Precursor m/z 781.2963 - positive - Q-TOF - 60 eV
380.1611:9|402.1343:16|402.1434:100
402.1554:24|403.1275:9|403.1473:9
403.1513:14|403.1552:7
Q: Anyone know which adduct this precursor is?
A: [2M+Na]+
Q: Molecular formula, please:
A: C21H21N3O4
Q: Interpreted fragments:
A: 402.1434 C21H21N3NaO4+
